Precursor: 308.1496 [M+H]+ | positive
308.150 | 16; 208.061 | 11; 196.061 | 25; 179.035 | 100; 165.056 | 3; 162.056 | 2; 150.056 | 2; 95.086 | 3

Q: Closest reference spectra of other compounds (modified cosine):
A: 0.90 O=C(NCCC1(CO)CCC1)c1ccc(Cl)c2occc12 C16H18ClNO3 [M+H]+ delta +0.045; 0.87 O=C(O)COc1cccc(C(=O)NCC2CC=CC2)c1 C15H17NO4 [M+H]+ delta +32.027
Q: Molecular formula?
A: C16H21NO5
Q: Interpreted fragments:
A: 208.061 C10H10NO4+, 196.061 C9H10NO4+, 179.035 C9H7O4+, 95.086 C7H11+
Q: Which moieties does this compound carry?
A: carboxylic acid; amide; benzene ring
Q: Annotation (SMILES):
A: CC1(C)OCCC1CNC(=O)c1cccc(OCC(=O)O)c1
Q: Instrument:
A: Bruker timsTOF Pro 2
Q: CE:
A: 20 eV
Q: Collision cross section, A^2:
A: 173.7
